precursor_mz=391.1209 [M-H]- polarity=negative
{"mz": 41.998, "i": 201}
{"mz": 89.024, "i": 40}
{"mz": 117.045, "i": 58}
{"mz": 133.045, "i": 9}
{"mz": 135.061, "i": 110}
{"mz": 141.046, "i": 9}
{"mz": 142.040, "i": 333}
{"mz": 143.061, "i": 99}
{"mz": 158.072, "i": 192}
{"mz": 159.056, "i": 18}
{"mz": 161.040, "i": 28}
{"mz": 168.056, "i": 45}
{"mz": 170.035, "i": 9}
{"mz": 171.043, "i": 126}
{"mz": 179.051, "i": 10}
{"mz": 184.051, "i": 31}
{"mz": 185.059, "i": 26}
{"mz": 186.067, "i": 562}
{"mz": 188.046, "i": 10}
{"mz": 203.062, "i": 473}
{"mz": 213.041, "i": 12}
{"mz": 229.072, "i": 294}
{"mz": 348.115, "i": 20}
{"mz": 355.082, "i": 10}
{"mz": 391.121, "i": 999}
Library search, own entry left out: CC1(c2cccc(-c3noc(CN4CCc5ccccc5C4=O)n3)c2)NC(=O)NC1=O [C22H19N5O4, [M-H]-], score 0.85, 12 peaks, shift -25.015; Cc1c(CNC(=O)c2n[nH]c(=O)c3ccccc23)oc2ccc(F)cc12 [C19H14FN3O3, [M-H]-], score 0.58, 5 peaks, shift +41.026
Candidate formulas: C21H17FN4O3 (-0.7 ppm), C15H31Cl2O5P (-1.1 ppm), C14H23F3O9 (-3.2 ppm); 77 CHNOPSFCl formulas within 5 ppm
Composition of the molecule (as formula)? C21H17FN4O3
Do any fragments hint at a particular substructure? 41.998 = cyanate
What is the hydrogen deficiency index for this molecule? 15
Molecular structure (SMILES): CC1(c2cccc(-c3noc(C4CC4c4ccc(F)cc4)n3)c2)NC(=O)NC1=O
Which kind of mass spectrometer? Orbitrap ID-X
Which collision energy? stepped or merged NCE 20/45/60
